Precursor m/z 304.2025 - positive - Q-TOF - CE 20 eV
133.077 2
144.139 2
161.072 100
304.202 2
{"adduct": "[M+H]+", "neutral_mass": "303.1947", "candidate_formulas": "C10H25N9S (-0.5 ppm), C17H25N3O2 (+1.8 ppm), C12H25F4N3O (+6.1 ppm), C10H22FN9O (+6.9 ppm), C15H24F3N3 (+9.9 ppm); 10 CHNOPSFCl formulas within 10 ppm", "formula": "C17H25N3O2", "precursor_ion": "C17H26N3O2+", "fragments": "161.072 C9H9N2O+", "smiles": "Cc1ccc(-c2n[nH]cc2CNCC(O)C2CCCCC2)o1"}
